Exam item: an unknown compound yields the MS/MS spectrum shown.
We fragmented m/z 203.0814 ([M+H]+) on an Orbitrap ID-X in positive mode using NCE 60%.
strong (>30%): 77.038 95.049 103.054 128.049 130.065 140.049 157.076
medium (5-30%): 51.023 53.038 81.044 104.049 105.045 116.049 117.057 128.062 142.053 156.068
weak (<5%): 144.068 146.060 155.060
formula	C11H10N2O2
smiles	O=C(O)Cn1ccc(-c2ccccc2)n1
